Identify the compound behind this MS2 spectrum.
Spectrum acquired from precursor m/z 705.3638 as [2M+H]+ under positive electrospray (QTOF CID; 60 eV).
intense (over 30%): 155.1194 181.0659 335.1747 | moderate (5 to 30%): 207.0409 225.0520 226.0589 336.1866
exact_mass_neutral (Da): 352.1787. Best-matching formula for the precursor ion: C42H49N4O6+. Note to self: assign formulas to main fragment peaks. 335.1747 C21H23N2O2+; 181.0659 C13H9O+; 155.1194 C8H15N2O+. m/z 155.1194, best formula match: C8H15N2O+. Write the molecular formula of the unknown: C21H24N2O3. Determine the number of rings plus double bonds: 11. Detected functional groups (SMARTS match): carboxylic acid, amide, tertiary amine, benzene ring, pyrrolidine. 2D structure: CN(C)CC1CCN(C(=O)c2ccccc2-c2ccccc2C(=O)O)C1.
